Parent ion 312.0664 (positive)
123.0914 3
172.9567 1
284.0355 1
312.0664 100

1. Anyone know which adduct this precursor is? [M+H]+
2. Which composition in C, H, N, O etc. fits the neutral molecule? C14H15Cl2N3O
3. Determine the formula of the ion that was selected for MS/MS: C14H16Cl2N3O+
4. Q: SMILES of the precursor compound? CCn1nc(C)c(NC(=O)c2c(Cl)cccc2Cl)c1C
5. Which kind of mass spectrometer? Orbitrap ID-X
6. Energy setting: 20% (normalized)
